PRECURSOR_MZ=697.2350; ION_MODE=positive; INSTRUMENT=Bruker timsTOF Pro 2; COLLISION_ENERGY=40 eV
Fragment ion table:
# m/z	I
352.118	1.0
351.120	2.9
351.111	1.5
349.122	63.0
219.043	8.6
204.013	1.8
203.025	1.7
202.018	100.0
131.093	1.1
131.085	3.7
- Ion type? [2M+H]+
- Give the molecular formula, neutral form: C17H20N2O4S
- Key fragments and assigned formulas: 349.122 C17H21N2O4S+, 219.043 C7H11N2O4S+, 202.018 C7H8NO4S+
- Write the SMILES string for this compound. N(C)S(=O)(=O)c1cc(C(=O)NCC2(c3ccccc3)CC2)c(C)o1
